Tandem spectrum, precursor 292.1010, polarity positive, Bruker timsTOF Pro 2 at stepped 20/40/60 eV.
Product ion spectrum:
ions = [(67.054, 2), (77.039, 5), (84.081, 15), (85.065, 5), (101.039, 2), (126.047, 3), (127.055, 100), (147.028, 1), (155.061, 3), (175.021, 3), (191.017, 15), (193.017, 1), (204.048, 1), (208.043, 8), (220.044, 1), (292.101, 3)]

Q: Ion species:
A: [M+H]+
Q: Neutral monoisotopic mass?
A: 291.0929
Q: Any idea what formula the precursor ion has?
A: C15H18NO3S+
Q: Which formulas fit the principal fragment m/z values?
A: 208.043 C10H10NO2S+, 191.017 C10H7O2S+, 127.055 C10H7+, 85.065 C5H9O+, 84.081 C5H10N+
Q: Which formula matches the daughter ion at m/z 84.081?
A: C5H10N+
Q: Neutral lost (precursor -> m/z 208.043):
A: C5H8O
Q: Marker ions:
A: 77.039 = phenyl
Q: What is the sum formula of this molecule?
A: C15H17NO3S
Q: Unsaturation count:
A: 8
Q: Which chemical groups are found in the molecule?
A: sulfonamide; benzene ring
Q: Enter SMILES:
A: O=S(=O)(NCC1CCCO1)c1ccc2ccccc2c1
